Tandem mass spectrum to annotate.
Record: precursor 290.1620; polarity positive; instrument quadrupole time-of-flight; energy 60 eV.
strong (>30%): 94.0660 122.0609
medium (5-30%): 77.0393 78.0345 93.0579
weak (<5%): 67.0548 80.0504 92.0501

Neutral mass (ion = [M+H]+): 290.1620 - 1.0073 = 289.1547 Da.
Mass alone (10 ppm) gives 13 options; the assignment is C14H19N5O2, error +2.9 ppm, RDBE 8.
Top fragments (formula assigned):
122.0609 C7H8NO+, loss of C7H12N4O
94.0660 C6H8N+, loss of C8H12N4O2
93.0579 C6H7N+, loss of C8H13N4O2
92.0501 C6H6N+, loss of C8H14N4O2
78.0345 C5H4N+, loss of C9H16N4O2
77.0393 C6H5+, loss of C8H15N5O2
Likely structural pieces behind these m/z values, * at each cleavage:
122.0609 *C(=O)c1c(C)ccn1C
94.0660 *c1c(C)ccn1C
93.0579 *c1c(C)ccn1C
92.0501 *c1c(C)ccn1C
Result: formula C14H19N5O2, SMILES COC1CN(C(=O)c2c(C)ccn2C)CC1c1c[nH]nn1
